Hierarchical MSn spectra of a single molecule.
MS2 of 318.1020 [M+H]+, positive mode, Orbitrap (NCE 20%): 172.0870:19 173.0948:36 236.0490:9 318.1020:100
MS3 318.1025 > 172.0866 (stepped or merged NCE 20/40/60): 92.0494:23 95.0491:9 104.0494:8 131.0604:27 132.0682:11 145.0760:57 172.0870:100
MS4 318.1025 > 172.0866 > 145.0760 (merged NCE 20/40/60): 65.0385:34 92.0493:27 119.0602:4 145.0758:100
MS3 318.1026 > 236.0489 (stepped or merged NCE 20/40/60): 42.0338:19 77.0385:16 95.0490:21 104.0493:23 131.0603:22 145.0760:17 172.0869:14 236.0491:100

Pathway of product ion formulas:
C14H16N5O2S+ -(C4H6N2O2S)-> C10H10N3+ -(CHN)-> C9H9N2+
C14H16N5O2S+ -(C4H6N2)-> C10H10N3O2S+
Q: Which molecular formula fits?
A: C14H15N5O2S
Q: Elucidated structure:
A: Cc1cc(NS(=O)(=O)c2cnn(C)c2)n(-c2ccccc2)n1
